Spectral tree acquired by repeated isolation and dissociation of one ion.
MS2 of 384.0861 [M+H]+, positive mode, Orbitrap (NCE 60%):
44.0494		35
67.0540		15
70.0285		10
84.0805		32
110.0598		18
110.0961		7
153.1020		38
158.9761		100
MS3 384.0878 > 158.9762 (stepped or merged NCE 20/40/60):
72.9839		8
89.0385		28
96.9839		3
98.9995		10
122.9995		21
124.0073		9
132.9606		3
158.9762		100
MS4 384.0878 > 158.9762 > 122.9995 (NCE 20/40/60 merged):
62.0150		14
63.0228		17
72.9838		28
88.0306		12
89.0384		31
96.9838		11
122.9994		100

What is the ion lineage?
C17H20Cl2N3O3+ -(C10H15N3O3)-> C7H5Cl2+ -(ClH)-> C7H4Cl+
Formula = C17H19Cl2N3O3
Smiles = CC(C(=O)NCc1ccc(Cl)cc1Cl)N1C(=O)NC2(CCCC2)C1=O
Name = N-[(2,4-dichlorophenyl)methyl]-2-{2,4-dioxo-1,3-diazaspiro[4.4]nonan-3-yl}propanamide
